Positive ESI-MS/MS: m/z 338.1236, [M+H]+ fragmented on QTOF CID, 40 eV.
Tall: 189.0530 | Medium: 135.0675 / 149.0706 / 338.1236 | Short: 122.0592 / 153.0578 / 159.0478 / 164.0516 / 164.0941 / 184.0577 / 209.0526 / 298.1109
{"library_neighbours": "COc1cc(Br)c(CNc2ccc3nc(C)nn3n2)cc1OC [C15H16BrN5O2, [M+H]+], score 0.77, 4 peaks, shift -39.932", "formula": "C15H14F3N5O", "fragments": "189.0530 C9H8F3O+; 184.0577 C9H8F2NO+", "smiles": "COc1ccc(CNc2ccc3nc(C)nn3n2)c(C(F)(F)F)c1", "name": "N-{[4-methoxy-2-(trifluoromethyl)phenyl]methyl}-2-methyl-[1,2,4]triazolo[1,5-b]pyridazin-6-amine"}
